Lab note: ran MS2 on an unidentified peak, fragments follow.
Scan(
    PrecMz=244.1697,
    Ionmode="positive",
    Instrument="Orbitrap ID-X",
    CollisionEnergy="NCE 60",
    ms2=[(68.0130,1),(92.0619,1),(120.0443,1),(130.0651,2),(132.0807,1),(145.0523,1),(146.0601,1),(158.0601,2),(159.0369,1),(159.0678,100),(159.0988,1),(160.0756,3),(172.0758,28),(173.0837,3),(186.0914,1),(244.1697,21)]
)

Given [M+H]+, one obtains M = 244.1697 - 1.0073 = 243.1624 Da.
Tolerance 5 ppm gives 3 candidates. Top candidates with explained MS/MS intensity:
C16H21NO +0.4 ppm, 99%
C6H19F2N7O +2.1 ppm, 23%
C13H22FNO2 -4.3 ppm, 1%
We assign C16H21NO, which fits the MS/MS peaks best (+0.4 ppm; RDBE = 7).
Major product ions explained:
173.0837 C11H11NO+, loss of C5H11
172.0758 C11H10NO+, loss of C5H12
159.0678 C10H9NO+, loss of C6H13
Suggested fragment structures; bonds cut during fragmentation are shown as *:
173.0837 *CCc1cc(=O)c2ccccc2[nH]1
172.0758 *CCc1cc(=O)c2ccccc2[nH]1
159.0678 *Cc1cc(=O)c2ccccc2[nH]1
Source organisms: Ruta graveolens, Pseudomonas aeruginosa
On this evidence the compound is 2-heptylquinolin-4(1H)-one (C16H21NO), SMILES CCCCCCCc1cc(=O)c2ccccc2[nH]1.
